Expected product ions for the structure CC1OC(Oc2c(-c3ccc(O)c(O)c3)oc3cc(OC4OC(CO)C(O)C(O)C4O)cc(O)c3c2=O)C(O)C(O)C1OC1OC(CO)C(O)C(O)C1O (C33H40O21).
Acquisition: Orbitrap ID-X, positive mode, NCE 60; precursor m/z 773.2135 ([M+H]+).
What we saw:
303.0501;1000 [C15H11O7+], 85.0280;399 [C4H5O2+], 83.0487;366 [C5H7O+], 71.0487;140 [C4H7O+], 145.0280;86, 69.0331;83 [C4H5O+], 97.0279;78 [C5H5O2+], 55.0539;73 [C4H7+], 111.0436;63 [C6H7O2+], 257.0441;62 [C14H9O5+], 229.0500;61, 153.0177;58 [C7H5O4+]
